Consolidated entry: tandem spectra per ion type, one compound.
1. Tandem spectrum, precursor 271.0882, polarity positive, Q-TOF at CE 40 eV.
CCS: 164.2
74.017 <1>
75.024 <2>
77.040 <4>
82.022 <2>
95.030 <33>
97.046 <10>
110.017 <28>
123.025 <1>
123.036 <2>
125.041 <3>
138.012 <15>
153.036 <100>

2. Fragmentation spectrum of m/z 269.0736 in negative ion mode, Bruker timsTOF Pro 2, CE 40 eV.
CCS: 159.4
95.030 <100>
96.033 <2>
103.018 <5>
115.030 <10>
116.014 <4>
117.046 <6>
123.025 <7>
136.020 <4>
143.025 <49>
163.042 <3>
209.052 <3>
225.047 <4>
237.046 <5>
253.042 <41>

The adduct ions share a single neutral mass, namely 270.0809 from 271.0882 as [M+H]+; 270.0809 from 269.0736 as [M-H]-.
- Anyone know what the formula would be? C15H11FN2O2
- Major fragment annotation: from the [M-H]- precursor, 253.042 C14H6FN2O2-, 143.025 C8H3N2O-, 123.025 C7H4FO-, 115.030 C7H3N2-, 95.030 C6H4F-
- Structure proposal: COc1ccc(F)cc1C(=O)Nc1ccc(C#N)cc1
